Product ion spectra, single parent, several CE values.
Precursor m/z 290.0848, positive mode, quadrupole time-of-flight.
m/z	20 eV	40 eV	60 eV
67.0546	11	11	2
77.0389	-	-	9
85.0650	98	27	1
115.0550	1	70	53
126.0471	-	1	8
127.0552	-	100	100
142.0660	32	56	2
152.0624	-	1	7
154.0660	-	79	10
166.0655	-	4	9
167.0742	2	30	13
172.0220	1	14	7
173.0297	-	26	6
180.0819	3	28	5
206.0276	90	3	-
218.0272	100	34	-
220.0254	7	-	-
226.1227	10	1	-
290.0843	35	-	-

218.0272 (C11H8NO2S+) rules the low-energy spectrum, and 127.0552 (C10H7+) rules the high-energy one.
1. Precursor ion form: [M+H]+
2. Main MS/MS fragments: 226.1227 C15H16NO+, 218.0272 C11H8NO2S+, 206.0276 C10H8NO2S+, 180.0819 C13H10N+, 173.0297 C10H7NS+, 172.0220 C10H6NS+, 154.0660 C11H8N+, 142.0660 C10H8N+
3. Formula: C15H15NO3S
4. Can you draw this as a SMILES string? O=S1(=O)c2cccc3cccc(c23)N1CC1CCCO1
